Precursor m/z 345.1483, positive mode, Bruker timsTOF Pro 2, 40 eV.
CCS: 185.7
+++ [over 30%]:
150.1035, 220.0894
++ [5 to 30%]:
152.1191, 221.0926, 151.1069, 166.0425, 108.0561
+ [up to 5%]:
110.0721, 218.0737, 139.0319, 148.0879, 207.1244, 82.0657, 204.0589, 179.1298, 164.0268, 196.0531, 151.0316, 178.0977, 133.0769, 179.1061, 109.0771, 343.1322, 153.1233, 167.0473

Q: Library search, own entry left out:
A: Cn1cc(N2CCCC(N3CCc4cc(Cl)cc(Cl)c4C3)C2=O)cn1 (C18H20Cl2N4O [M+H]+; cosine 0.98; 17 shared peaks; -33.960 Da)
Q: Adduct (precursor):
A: [M+H]+
Q: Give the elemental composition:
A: C18H21ClN4O
Q: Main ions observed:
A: 220.0894 C13H15ClN+, 166.0425 C9H9ClN+, 152.1191 C8H14N3+, 150.1035 C8H12N3+, 108.0561 C5H6N3+
Q: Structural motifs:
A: lactam, tertiary amine, benzene ring, pyrazole, aryl chloride
Q: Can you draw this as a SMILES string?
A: Cn1cc(N2CCCC(N3CCc4ccc(Cl)cc4C3)C2=O)cn1
